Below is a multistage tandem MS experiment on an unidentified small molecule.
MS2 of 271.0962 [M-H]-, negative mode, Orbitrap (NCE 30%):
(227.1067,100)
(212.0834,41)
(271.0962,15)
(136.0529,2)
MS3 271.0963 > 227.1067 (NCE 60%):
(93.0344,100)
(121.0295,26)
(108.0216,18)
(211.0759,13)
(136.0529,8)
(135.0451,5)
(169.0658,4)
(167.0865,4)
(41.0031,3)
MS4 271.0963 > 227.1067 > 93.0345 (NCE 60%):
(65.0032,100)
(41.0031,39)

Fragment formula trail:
C16H15O4- -(CO2)-> C15H15O2- -(C9H10O)-> C6H5O-
Formula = C16H16O4
Smiles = OC(=O)c1c(O)cc(OC)cc1CCc1ccccc1
